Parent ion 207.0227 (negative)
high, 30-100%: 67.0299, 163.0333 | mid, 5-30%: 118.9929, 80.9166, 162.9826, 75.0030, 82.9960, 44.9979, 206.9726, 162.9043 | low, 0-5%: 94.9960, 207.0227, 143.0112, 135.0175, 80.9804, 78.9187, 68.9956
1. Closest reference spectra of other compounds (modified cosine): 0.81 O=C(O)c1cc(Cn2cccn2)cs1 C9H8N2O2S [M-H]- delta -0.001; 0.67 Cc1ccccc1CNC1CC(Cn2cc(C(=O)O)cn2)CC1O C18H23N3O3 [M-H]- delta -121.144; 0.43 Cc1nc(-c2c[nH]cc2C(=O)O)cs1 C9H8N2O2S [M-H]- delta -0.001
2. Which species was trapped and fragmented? [M-H]-
3. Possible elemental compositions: C7H10FO4P (-0.5 ppm), C8H10ClFO3 (-1.3 ppm), C9H8N2O2S (-3.2 ppm); 6 CHNOPSFCl formulas within 5 ppm
4. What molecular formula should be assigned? C9H8N2O2S
5. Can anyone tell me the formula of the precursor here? C9H7N2O2S-
6. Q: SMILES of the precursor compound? c1ccnn1Cc1ccc(C(=O)O)s1
7. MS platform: Orbitrap ID-X, MSn scans merged into one pseudo-MS2
8. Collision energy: NCE 15/20/40/60 merged
